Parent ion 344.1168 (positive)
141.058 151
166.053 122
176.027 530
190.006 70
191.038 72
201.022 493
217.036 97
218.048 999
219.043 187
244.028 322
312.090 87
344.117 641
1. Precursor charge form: [M+H]+
2. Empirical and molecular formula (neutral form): C18H18ClN3O2
3. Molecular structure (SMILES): COCC1(Cc2nc(Cc3ccc(Cl)c4cccnc34)no2)CC1
4. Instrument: Bruker timsTOF Pro 2
5. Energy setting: stepped 20/40/60 eV
6. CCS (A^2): 173.8
